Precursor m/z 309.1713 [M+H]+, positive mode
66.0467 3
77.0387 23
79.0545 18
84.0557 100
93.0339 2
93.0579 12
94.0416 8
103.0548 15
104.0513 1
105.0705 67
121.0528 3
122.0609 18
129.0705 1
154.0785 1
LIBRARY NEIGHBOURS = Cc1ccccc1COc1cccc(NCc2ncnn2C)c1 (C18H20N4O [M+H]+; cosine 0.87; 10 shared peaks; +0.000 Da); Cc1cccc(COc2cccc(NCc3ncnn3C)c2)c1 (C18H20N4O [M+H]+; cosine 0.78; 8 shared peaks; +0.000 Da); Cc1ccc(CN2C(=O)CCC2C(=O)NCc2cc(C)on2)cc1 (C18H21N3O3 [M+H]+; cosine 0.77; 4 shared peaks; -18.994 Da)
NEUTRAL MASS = 308.1637
CANDIDATE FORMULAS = C18H20N4O (+1.0 ppm), C13H26FN2O3P (-8.1 ppm), C11H25N4O4P (+8.7 ppm); 24 CHNOPSFCl formulas within 10 ppm
FORMULA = C18H20N4O
SMILES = Cc1ccccc1COc1cccc(NCc2nncn2C)c1
INSTRUMENT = Bruker timsTOF Pro 2
COLLISION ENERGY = 60 eV
CCS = 168.5
